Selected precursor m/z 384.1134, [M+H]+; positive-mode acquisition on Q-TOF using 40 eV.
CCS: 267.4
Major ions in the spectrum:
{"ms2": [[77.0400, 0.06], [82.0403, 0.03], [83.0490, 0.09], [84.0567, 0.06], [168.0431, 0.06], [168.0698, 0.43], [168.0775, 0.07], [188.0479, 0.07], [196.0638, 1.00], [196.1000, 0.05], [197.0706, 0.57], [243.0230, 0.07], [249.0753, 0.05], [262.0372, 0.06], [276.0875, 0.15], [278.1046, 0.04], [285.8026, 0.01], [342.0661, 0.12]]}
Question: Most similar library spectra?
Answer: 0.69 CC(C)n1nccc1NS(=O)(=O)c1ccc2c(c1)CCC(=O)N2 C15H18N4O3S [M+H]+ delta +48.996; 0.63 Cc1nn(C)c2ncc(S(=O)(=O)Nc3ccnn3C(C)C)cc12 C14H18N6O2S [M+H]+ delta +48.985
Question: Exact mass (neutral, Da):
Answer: 383.1052
Question: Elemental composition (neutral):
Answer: C18H17N5O3S
Question: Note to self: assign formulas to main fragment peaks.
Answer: 342.0661 C15H12N5O3S+, 243.0230 C12H7N2O2S+, 197.0706 C12H9N2O+, 188.0479 C6H10N3O2S+, 84.0567 C3H6N3+, 82.0403 C3H4N3+, 77.0400 C6H5+
Question: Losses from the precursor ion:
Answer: C3H6 (propene) to 342.0661
Question: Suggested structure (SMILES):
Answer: CC(C)n1ccc(NS(=O)(=O)c2cnc3onc(-c4ccccc4)c3c2)n1
